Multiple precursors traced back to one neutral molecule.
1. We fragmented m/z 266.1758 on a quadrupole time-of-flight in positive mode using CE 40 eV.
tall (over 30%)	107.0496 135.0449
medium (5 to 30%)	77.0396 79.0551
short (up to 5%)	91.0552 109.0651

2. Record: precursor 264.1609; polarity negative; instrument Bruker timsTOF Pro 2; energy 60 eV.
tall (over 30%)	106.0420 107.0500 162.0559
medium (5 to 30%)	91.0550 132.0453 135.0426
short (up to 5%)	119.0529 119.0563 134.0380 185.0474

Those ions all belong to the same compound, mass 265.1685 from 266.1758 as [M+H]+, 265.1682 from 264.1609 as [M-H]-.
Q: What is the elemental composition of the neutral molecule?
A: C15H23NO3
Q: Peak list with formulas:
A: from the [M-H]- precursor, 162.0559 C9H8NO2-; 132.0453 C8H6NO-; 107.0500 C7H7O-; 106.0420 C7H6O-; 91.0550 C7H7-
Q: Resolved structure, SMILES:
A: CCC(CC)C(O)CNC(=O)c1ccc(C)c(O)c1
